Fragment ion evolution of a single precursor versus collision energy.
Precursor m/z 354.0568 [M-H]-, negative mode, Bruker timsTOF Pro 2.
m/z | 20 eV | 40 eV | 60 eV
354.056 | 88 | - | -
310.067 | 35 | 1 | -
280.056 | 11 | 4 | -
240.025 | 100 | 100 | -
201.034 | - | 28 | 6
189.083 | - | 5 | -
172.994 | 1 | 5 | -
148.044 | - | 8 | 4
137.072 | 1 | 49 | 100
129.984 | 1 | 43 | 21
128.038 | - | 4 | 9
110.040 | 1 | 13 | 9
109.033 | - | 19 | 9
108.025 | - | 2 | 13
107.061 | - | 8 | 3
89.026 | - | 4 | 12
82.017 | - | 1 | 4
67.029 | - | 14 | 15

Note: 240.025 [C9H7FN3O2S-] is the top peak at low CE, replaced by 137.072 [C7H9N2O-] once the energy is high.
Which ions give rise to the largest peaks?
310.067 C13H13FN3O3S-, 280.056 C12H11FN3O2S-, 240.025 C9H7FN3O2S-, 201.034 C7H9N2O3S-, 137.072 C7H9N2O-, 129.984 C3H2N2O2S-, 108.025 C6H3FN-, 67.029 C3H3N2-
Deduce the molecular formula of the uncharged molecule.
C14H14FN3O5S
Name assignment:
2-fluoro-5-[1-(oxolan-3-yl)-1H-pyrazole-4-sulfonamido]benzoic acid
Best-matching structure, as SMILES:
O=C(O)c1cc(NS(=O)(=O)c2cnn(C3CCOC3)c2)ccc1F
